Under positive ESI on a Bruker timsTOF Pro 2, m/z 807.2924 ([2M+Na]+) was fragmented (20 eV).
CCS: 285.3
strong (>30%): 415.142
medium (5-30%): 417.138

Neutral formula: C18H24N4O4S
